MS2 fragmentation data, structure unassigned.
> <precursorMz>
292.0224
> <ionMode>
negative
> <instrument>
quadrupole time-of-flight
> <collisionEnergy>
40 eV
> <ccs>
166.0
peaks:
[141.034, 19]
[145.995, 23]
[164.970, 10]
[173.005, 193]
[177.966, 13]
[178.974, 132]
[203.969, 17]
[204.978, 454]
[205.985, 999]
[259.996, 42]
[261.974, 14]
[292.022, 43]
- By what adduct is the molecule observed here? [M-H]-
- What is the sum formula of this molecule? C12H11N3O2S2
- Library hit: N-{3,10-dithia-5,12-diazatricyclo[7.3.0.0,2,6]dodeca-1(9),2(6),4,7,11-pentaen-4-yl}-2-methoxypropanamide
- Connectivity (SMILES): COC(C)C(=O)Nc1nc2ccc3scnc3c2s1
